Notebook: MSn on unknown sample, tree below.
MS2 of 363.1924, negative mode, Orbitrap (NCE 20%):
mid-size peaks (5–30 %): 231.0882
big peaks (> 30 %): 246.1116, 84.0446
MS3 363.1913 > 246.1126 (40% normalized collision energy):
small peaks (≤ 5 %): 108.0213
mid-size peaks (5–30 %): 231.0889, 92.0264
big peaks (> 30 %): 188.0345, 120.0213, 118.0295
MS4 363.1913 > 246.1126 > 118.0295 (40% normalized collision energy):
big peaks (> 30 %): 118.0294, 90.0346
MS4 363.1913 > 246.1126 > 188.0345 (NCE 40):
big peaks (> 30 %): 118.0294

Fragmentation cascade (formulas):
C19H27N2O5- -(C5H11NO2)-> C14H16NO3- -(C7H12O2)-> C7H4NO-
C19H27N2O5- -(C5H11NO2)-> C14H16NO3- -(C4H10)-> C10H6NO3-
Question: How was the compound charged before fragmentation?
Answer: [M-H]-
Question: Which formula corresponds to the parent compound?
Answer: C19H28N2O5
Question: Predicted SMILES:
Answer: N(C(=O)c1ccc(OC)cc1)C(CC(C)C)C(=O)NCCCC(=O)OC
